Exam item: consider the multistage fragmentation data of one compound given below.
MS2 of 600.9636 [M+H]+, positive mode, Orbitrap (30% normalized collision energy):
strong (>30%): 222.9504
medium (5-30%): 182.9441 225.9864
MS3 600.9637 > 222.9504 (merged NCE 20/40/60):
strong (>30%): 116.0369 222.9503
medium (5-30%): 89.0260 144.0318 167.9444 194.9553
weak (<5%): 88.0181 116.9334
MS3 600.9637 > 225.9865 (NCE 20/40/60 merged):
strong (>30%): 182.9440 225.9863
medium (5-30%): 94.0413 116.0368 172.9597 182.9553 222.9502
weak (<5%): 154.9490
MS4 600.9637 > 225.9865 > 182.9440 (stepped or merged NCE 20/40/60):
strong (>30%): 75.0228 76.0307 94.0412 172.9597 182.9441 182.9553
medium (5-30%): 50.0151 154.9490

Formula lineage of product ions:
C25H20Br2ClN4O2+ -(C17H16BrClN2O)-> C8H4BrN2O+
C25H20Br2ClN4O2+ -(C16H11BrClN3O)-> C9H9BrNO+ -(C2H5N)-> C7H4BrO+
Q: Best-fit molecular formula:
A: C25H19Br2ClN4O2
Q: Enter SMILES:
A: O=C(c1cnn2cc(Br)ccc12)N1CCN(C(=O)c2ccc(Br)cc2)C(c2ccc(Cl)cc2)C1
Q: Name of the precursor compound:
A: eIF4A3-IN-2
